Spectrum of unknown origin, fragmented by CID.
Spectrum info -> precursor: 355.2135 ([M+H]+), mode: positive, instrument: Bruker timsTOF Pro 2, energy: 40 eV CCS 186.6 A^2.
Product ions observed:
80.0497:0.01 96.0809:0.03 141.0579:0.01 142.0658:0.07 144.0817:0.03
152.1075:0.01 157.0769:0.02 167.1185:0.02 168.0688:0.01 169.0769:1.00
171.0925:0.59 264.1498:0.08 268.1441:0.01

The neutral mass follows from [M+H]+ as 355.2135 - 1.0073 = 354.2062 Da.
Accurate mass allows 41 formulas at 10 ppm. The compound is C20H26N4O2 (+1.8 ppm, 10 rings plus double bonds).
Candidate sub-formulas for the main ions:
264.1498 C17H18N3+, loss of C3H9NO2
171.0925 C11H11N2+, loss of C9H16N2O2
169.0769 C11H9N2+, loss of C9H18N2O2
142.0658 C10H8N+, loss of C10H19N3O2
96.0809 C6H10N+, loss of C14H17N3O2
The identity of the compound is CN(C)C(=O)CC1(O)CCCN(Cc2ccc(-c3ccccn3)nc2)C1, formula C20H26N4O2.
